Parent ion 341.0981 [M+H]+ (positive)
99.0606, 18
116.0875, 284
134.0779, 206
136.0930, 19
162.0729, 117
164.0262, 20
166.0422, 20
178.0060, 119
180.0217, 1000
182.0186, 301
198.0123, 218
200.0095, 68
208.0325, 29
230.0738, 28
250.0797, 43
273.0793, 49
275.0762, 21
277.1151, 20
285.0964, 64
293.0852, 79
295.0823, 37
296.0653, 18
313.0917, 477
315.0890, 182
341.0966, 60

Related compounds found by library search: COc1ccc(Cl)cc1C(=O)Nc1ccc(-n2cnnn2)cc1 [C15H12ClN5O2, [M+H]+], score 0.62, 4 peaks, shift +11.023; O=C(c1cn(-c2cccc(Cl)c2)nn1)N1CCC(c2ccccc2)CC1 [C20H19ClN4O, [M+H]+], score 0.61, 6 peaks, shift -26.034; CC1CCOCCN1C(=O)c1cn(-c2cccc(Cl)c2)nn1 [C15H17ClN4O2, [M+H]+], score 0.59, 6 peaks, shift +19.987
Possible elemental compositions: C13H22FO5PS (-0.4 ppm), C15H15ClF2N4O (+1.7 ppm), C11H20ClF3O6 (+2.3 ppm), C12H18F6O2S (-6.9 ppm); 95 CHNOPSFCl formulas within 10 ppm
Chemical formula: C15H15ClF2N4O
Calculated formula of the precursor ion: C15H16ClF2N4O+
Write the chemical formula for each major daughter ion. 162.0729 C7H10F2NO+, 134.0779 C6H10F2N+, 116.0875 C6H11FN+
Write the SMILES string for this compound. c1(C(=O)N2CCCCC2C(F)F)cn(-c2ccccc2Cl)nn1
Name: 1-[1-(2-chlorophenyl)-1H-1,2,3-triazole-4-carbonyl]-2-(difluoromethyl)piperidine
Instrument: Bruker timsTOF Pro 2
Which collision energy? 20 eV
Collision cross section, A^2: 172.9
